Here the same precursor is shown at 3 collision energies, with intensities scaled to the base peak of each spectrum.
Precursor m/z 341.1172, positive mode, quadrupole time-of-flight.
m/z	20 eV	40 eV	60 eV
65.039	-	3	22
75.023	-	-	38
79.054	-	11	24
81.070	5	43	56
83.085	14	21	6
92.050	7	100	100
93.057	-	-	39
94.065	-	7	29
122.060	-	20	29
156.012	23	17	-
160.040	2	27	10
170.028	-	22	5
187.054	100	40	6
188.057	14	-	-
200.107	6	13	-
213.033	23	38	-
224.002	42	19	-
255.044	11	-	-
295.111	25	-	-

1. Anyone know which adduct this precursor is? [M+H]+
2. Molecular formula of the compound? C15H20N2O5S
3. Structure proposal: CNS(=O)(=O)c1cccc(NC(=O)C(C(=O)O)C2CCCC2)c1
